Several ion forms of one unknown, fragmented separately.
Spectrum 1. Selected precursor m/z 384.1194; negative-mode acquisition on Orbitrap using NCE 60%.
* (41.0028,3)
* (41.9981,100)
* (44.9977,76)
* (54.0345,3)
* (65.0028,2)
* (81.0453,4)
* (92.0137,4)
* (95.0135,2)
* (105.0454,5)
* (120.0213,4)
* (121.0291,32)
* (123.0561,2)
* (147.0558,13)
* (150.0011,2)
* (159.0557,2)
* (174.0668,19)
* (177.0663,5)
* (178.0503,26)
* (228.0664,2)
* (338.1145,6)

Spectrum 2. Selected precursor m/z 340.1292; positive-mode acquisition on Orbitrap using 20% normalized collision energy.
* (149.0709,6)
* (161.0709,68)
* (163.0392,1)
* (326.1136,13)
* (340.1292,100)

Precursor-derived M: 339.1212 from 384.1194 as [M+HCOO]-; 339.1219 from 340.1292 as [M+H]+.
Q: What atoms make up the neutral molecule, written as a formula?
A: C18H17N3O4
Q: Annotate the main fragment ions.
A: from the [M+H]+ precursor, 326.1136 C17H16N3O4+; 161.0709 C9H9N2O+; 149.0709 C8H9N2O+
Q: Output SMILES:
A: COC(=O)c1ccc(C(=O)NCc2ccc(-c3ccnn3C)o2)cc1
